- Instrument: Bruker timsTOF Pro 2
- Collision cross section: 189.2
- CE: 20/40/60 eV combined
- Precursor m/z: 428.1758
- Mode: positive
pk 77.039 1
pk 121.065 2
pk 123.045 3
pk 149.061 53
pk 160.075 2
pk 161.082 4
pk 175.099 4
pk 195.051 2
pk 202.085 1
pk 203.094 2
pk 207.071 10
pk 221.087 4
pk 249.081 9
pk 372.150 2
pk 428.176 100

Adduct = [M+H]+
Formula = C21H25N5O3S
Precursor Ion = C21H26N5O3S+
Rdbe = 12
Smiles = CSc1nc2nc(C)c(CCC(=O)N(C)Cc3ccc4c(c3)OCCO4)c(C)n2n1
